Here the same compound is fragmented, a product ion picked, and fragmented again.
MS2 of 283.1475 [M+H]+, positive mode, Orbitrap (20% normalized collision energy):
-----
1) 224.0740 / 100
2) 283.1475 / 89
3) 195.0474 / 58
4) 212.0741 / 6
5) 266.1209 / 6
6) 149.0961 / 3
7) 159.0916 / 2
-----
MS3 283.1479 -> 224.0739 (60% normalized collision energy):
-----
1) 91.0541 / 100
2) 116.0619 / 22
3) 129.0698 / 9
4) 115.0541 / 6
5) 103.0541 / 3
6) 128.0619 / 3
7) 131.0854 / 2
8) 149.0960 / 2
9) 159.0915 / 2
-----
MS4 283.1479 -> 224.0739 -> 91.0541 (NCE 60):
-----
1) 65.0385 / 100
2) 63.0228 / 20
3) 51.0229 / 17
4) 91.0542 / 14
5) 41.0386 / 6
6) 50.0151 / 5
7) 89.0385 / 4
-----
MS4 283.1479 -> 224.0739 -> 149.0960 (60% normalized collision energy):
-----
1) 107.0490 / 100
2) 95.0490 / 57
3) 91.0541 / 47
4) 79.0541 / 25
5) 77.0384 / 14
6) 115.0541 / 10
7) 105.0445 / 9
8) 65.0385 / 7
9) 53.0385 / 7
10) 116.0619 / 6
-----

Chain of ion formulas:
C14H23N2O2S+ -(C3H9N)-> C11H14NO2S+ -(C4H7NO2S)-> C7H7+
State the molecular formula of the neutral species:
C14H22N2O2S
2D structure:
CC(N)CCNS(=O)(=O)c1ccc2c(c1)CCCC2
